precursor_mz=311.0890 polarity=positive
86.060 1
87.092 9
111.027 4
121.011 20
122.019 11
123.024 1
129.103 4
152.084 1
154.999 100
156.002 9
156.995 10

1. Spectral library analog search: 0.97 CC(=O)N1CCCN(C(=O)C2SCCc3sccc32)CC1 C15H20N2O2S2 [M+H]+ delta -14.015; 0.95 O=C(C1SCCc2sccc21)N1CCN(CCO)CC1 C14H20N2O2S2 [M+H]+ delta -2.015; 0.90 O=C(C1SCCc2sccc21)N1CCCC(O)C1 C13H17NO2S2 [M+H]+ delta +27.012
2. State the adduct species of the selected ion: [M+H]+
3. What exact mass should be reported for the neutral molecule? 310.0810
4. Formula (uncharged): C14H18N2O2S2
5. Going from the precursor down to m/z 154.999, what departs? C7H12N2O2
6. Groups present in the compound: amide, thioether, piperazine, thiophene
7. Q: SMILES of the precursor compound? CC(=O)N1CCN(C(=O)C2SCCc3sccc32)CC1
8. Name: 1-(4-{4H,6H,7H-thieno[3,2-c]thiopyran-4-carbonyl}piperazin-1-yl)ethan-1-one
9. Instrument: Bruker timsTOF Pro 2
10. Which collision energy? 40 eV
11. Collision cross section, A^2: 168.9
